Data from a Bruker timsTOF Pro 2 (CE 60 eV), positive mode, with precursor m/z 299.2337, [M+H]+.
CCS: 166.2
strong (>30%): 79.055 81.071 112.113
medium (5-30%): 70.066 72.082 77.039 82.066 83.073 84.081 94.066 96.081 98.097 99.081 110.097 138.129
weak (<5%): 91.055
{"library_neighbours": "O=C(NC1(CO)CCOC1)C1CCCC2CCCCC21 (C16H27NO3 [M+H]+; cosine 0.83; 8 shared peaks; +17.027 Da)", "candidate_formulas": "C16H30N2O3 (+2.6 ppm), C9H27FN8O2 (+7.8 ppm), C11H28F2N6O (-9.5 ppm); 5 CHNOPSFCl formulas within 10 ppm", "formula": "C16H30N2O3", "smiles": "CC(OCC1CCCCO1)C(=O)N1CCCC(C(C)N)C1", "name": "1-[3-(1-aminoethyl)piperidin-1-yl]-2-[(oxan-2-yl)methoxy]propan-1-one"}
